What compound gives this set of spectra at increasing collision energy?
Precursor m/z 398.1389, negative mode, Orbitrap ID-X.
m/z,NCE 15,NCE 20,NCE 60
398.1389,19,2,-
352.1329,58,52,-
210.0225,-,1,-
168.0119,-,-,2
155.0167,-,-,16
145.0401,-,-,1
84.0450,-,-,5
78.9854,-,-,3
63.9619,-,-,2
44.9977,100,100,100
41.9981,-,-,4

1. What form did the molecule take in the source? [M+HCOO]-
2. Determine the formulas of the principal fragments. 352.1329 C16H22N3O4S-, 155.0167 C7H7O2S-
3. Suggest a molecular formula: C16H23N3O4S
4. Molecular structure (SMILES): CC(CN1CCCC1=O)NC(=O)NCc1ccc(S(C)(=O)=O)cc1
5. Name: 1-[(4-methanesulfonylphenyl)methyl]-3-[1-(2-oxopyrrolidin-1-yl)propan-2-yl]urea
